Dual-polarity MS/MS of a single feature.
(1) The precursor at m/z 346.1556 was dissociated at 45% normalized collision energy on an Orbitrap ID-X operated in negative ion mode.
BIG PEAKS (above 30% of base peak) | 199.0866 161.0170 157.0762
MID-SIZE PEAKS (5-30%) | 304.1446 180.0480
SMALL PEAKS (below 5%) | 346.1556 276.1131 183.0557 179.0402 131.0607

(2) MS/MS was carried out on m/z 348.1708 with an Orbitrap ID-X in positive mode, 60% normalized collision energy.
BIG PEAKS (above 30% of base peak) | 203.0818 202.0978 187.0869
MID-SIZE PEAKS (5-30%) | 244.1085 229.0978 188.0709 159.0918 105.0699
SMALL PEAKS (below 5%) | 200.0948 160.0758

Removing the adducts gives 347.1629 from 346.1556 as [M-H]-; 347.1635 from 348.1708 as [M+H]+.
{"formula": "C21H21N3O2", "fragments": "from the [M-H]- precursor, 304.1446 C19H18N3O-; 199.0866 C12H11N2O-; 157.0762 C10H9N2-", "smiles": "c1(NC(C)=O)cc(C(=O)NC(C)c2ccccc2)c2ccc(C)nc2c1", "name": "7-ACETAMIDO-2-METHYL-N-(1-PHENYLETHYL)QUINOLINE-5-CARBOXAMIDE"}
